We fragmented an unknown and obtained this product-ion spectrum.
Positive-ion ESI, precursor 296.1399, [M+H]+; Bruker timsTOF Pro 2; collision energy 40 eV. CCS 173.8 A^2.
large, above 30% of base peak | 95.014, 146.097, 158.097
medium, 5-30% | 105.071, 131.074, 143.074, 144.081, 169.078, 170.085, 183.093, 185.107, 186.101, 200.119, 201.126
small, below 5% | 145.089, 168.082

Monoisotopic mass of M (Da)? 295.1321
Note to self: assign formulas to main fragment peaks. 200.119 C12H14N3+; 185.107 C12H13N2+; 170.085 C11H10N2+; 105.071 C8H9+; 95.014 C5H3O2+
What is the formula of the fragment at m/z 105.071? C8H9+
Loss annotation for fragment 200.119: C5H4O2
Formula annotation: C17H17N3O2
Putative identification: N-[1-(2,5-dimethylphenyl)-5-methyl-1H-pyrazol-4-yl]furan-2-carboxamide
Top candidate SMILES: Cc1ccc(C)c(-n2ncc(NC(=O)c3ccco3)c2C)c1
